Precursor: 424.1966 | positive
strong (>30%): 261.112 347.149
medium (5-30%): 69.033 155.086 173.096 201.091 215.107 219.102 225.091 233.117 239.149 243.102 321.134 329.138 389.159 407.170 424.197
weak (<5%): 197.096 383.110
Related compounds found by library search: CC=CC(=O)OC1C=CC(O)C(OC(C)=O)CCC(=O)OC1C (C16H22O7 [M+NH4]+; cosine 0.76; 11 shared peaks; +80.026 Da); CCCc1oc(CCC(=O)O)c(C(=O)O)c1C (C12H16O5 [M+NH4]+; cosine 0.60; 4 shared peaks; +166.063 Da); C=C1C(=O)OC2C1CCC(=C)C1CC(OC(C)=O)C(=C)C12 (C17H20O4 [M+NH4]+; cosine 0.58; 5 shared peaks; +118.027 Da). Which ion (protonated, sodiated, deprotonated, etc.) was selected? [M+NH4]+. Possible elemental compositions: C21H26O8 (0.0 ppm), C19H26ClF3N2O2 (-1.8 ppm), C20H24F2N4OS (-2.7 ppm); 74 CHNOPSFCl formulas within 5 ppm. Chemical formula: C21H26O8. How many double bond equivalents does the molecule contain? 9. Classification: Terpene lactones. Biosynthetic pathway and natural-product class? Terpenoids > Sesquiterpenoids. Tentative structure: C=C(C)C(=O)OC1C2C(=C)C(=O)OC2CC(C)C=CC(=O)C(C)(O)C1OC(C)=O. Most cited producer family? Asteraceae. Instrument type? Orbitrap ID-X. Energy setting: NCE 15.
